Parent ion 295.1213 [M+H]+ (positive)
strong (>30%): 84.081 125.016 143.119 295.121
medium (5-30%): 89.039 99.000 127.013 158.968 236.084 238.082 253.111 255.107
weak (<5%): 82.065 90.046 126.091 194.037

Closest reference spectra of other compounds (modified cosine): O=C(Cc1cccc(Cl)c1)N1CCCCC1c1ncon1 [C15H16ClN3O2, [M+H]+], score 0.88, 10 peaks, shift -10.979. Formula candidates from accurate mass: C15H19ClN2O2 (+1.8 ppm), C10H20Cl2N6 (+4.7 ppm), C13H15F5N2 (-5.2 ppm), C9H19F4N2O2P (+6.8 ppm), C10H19FN4O3S (-7.4 ppm); 33 CHNOPSFCl formulas within 10 ppm. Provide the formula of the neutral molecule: C15H19ClN2O2. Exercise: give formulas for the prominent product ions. 253.111 C13H18ClN2O+, 236.084 C13H15ClNO+, 143.119 C7H15N2O+, 126.091 C7H12NO+, 125.016 C7H6Cl+, 90.046 C7H6+, 89.039 C7H5+, 84.081 C5H10N+. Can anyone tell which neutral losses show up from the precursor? C2H2O (ketene) to 253.111. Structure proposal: CC(=O)NC1CCN(C(=O)Cc2cccc(Cl)c2)CC1. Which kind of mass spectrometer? Bruker timsTOF Pro 2. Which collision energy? stepped 20/40/60 eV. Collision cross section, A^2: 167.3.
